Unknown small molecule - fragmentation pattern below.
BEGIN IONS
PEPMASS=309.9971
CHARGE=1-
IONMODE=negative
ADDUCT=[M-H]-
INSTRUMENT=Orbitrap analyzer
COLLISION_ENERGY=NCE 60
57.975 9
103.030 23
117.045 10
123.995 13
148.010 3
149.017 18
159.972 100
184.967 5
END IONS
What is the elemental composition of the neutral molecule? C13H11Cl2N3S
Annotated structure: SC(=NCc1cccnc1)Nc1ccc(Cl)c(Cl)c1
